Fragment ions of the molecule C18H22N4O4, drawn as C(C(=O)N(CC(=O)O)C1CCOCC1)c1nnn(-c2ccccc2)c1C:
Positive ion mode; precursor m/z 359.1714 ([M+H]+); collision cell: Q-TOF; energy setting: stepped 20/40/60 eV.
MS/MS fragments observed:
(103.0551, 4.8),(115.0548, 4.8),(118.0656, 4.4),(127.0549, 4.4),(128.0512, 8.8),(143.0736, 15.9),(144.0816, 100.0),(146.0970, 10.6),(172.0774, 10.2),(200.0824, 23.8),(218.0932, 18.9),(229.1090, 4.8),(275.1144, 15.3),(313.1665, 18.6),(341.1615, 9.5),(359.1720, 60.0)
